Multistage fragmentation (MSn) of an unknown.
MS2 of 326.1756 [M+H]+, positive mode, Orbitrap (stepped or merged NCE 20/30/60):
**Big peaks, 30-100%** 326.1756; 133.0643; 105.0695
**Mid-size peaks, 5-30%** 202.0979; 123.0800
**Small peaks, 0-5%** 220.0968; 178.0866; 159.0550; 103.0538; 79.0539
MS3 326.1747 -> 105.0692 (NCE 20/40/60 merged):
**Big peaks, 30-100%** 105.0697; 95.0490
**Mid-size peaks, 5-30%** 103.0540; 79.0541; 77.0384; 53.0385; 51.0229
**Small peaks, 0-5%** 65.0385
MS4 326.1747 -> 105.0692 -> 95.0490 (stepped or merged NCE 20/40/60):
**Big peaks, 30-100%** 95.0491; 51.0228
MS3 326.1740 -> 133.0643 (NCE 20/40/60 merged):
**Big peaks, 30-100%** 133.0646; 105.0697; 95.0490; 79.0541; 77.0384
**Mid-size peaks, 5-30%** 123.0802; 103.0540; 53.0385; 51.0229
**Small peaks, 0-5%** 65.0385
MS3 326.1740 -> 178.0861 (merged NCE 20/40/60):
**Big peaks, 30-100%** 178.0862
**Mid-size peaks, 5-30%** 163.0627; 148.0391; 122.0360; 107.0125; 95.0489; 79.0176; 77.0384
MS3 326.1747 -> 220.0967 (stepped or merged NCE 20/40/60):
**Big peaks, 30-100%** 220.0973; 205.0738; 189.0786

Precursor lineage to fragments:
C20H24NO3+ -(C12H15NO3)-> C8H9+
C20H24NO3+ -(C11H15NO2)-> C9H9O+
C20H24NO3+ -(C10H12O)-> C10H12NO2+
C20H24NO3+ -(C8H10)-> C12H14NO3+
Q: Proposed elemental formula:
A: C20H23NO3
Q: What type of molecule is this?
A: Isoquinolines and derivatives
Q: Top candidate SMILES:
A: COc1cc2c(cc1OC)CN(C(=O)c1cccc(C)c1C)CC2
